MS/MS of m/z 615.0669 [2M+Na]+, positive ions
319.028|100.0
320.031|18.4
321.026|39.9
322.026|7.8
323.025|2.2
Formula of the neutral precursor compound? C13H13ClN2O2S
State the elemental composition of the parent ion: C26H26Cl2N4NaO4S2+
MS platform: Bruker timsTOF Pro 2
Which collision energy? 20 eV
Collision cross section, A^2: 221.8
